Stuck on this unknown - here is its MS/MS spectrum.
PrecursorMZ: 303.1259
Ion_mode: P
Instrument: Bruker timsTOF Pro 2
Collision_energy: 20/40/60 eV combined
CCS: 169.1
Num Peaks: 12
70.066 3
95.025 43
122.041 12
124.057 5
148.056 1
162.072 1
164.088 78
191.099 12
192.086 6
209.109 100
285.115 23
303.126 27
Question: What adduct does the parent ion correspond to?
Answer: [M+H]+
Question: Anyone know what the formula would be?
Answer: C15H15FN4O2
Question: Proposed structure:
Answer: O=C(NC1CCCN(c2ccccc2F)C1=O)c1cn[nH]c1
